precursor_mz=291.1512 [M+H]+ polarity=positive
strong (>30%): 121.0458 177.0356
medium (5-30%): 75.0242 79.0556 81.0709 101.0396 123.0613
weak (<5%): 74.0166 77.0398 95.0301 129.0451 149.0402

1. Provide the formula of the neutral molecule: C16H19FN2O2
2. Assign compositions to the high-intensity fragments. 177.0356 C10H6FO2+, 123.0613 C8H8F+, 121.0458 C8H6F+, 81.0709 C6H9+
3. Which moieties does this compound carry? amide; primary amine; benzene ring; furan; aryl fluoride
4. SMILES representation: Cc1ccc(F)c2oc(C(=O)NC3(CN)CCCC3)cc12
5. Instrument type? Bruker timsTOF Pro 2
6. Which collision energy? 60 eV
7. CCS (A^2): 174.5
